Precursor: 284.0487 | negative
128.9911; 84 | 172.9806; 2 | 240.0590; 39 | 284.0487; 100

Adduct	[M-H]-
Candidate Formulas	C12H13FNO4P (-2.3 ppm), C13H13ClFNO3 (-2.9 ppm), C8H10F3N3O5 (-4.5 ppm); 19 CHNOPSFCl formulas within 5 ppm
Formula	C13H13ClFNO3
Smiles	CC1(C(=O)O)CCN(C(=O)c2ccc(Cl)cc2F)C1
Name	1-(4-chloro-2-fluorobenzoyl)-3-methylpyrrolidine-3-carboxylic acid
Instrument	Orbitrap ID-X
Collision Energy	20% (normalized)
